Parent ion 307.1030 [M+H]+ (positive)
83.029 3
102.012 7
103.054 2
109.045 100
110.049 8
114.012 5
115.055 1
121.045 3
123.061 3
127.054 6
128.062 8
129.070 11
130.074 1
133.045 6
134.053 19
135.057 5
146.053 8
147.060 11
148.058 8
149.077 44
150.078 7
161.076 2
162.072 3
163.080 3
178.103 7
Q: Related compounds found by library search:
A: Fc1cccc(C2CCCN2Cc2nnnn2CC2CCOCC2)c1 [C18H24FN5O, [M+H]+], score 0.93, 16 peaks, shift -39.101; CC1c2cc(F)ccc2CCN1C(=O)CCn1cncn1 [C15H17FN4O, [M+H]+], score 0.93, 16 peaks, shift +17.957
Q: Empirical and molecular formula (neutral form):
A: C14H15FN4OS
Q: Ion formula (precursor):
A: C14H16FN4OS+
Q: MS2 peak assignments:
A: 178.103 C11H13FN+; 149.077 C10H10F+; 147.060 C10H8F+; 146.053 C10H7F+; 134.053 C9H7F+; 129.070 C10H9+; 109.045 C7H6F+; 102.012 C2H4N3S+
Q: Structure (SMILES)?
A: CC1c2ccc(F)cc2CCN1CC(=O)Nc1nncs1
Q: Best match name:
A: 2-(6-fluoro-1-methyl-1,2,3,4-tetrahydroisoquinolin-2-yl)-N-(1,3,4-thiadiazol-2-yl)acetamide
Q: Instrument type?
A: Bruker timsTOF Pro 2
Q: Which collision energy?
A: 60 eV
Q: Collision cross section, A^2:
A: 168.9
